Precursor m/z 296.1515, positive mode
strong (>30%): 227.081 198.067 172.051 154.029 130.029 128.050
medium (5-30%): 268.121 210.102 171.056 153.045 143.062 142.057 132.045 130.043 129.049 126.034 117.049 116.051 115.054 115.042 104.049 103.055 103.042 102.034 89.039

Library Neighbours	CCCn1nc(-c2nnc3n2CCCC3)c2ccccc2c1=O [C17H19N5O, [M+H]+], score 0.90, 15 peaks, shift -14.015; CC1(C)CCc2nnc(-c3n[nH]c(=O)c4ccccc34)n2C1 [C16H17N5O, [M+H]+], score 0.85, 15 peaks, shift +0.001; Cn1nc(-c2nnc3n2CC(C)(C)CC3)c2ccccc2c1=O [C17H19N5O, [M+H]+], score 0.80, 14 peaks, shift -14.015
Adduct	[M+H]+
Formula	C16H17N5O
Fragments	268.121 C14H14N5O+, 227.081 C11H9N5O+, 171.056 C10H7N2O+, 154.029 C10H4NO+, 153.045 C10H5N2+, 143.062 C9H7N2+, 130.029 C8H4NO+
Smiles	C1CCc2nnc(-c3nn(CC)c(=O)c4ccccc34)n2C1
Name	2-ethyl-4-{5H,6H,7H,8H-[1,2,4]triazolo[4,3-a]pyridin-3-yl}-1,2-dihydrophthalazin-1-one
Instrument	Bruker timsTOF Pro 2
Collision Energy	60 eV
Ccs	171.5
